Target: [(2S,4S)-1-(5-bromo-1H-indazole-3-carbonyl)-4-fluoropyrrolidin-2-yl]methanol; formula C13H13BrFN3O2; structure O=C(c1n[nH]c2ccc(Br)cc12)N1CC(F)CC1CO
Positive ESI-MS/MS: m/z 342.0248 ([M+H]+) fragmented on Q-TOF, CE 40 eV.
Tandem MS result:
82.0660 4 C5H8N+
102.0721 15 C5H9FN+
116.0377 2
120.0826 8 C5H11FNO+
167.9450 4
194.9560 4
222.9507 100 C8H4BrN2O+
324.0151 4 C13H12BrFN3O+
